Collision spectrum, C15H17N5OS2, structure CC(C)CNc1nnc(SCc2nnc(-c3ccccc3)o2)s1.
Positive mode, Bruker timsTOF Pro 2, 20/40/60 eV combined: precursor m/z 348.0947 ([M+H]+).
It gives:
	[77.0389, 39]
	[102.0124, 9]
	[103.0546, 34]
	[105.0339, 100]
	[158.0751, 16]
	[159.0556, 12]
	[160.0638, 8]
	[170.0749, 24]
	[189.0391, 6]
	[191.0289, 7]
	[315.1150, 16]
	[348.0954, 93]
CCS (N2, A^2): 187.8
